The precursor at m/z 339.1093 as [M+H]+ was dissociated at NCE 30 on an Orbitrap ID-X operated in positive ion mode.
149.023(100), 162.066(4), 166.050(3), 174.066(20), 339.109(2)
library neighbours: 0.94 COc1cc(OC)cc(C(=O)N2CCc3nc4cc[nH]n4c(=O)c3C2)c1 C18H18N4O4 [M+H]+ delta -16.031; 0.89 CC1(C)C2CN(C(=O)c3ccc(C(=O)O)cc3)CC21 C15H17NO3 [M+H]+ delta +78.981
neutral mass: 338.1015
formula: C17H14N4O4
rdbe: 13
smiles: O=C(c1ccc2c(c1)OCO2)N1CCc2nc3cc[nH]n3c(=O)c2C1
